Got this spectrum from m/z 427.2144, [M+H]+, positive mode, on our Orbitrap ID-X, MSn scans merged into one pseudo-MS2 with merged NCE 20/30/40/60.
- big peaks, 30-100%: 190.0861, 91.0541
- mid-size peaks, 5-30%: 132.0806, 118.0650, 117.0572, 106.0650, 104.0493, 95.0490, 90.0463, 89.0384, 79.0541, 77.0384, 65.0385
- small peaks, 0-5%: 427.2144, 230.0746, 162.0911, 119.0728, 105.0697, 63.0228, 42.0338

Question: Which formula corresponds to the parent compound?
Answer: C23H27FN4O3
Question: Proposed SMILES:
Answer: O=C(c1ccc(N2CCOCC2)cc1)N1CC2CCCC2(COc2ncc(F)cn2)C1
